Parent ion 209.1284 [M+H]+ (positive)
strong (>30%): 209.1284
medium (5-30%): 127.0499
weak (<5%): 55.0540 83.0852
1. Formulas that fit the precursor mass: C11H16N2O2 (-0.3 ppm), C6H17ClN6 (+3.9 ppm)
2. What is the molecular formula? C11H16N2O2
3. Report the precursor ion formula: C11H17N2O2+
4. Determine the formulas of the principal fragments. 127.0499 C5H7N2O2+
5. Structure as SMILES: Cn1cc(C(=O)O)c(C2CCCCC2)n1
6. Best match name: 3-cyclohexyl-1-methyl-1H-pyrazole-4-carboxylic acid
7. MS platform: Orbitrap ID-X
8. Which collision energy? NCE 20
